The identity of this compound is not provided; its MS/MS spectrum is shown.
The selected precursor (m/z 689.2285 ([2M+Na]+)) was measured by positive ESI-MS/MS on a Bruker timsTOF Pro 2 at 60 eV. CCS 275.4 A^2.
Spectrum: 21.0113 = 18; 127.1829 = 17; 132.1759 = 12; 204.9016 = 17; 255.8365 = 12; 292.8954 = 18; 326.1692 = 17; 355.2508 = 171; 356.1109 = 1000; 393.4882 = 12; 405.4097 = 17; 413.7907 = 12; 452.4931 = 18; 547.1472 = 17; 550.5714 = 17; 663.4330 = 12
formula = C16H14F3N5
groups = benzene ring; aryl fluoride
smiles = Fc1cccc(C2(CNc3ccc4nnc(C(F)F)n4n3)CC2)c1
